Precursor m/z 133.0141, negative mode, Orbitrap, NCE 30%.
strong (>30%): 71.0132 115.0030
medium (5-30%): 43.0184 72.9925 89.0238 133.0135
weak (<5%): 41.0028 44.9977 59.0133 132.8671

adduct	[M-H]-
candidate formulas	C4H6O5 (-1.1 ppm)
formula	C4H6O5
fragments	115.0030 C4H3O4-, 89.0238 C3H5O3-, 72.9925 C2HO3-, 71.0132 C3H3O2-, 59.0133 C2H3O2-, 43.0184 C2H3O-, 41.0028 C2HO-
class	Hydroxy acids and derivatives / Beta hydroxy acids and derivatives
smiles	O=C(O)CC(O)C(=O)O
name	malic acid
reported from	Vaccinium macrocarpon, Caenorhabditis elegans, Rheum rhabarbarum, Punica granatum and others
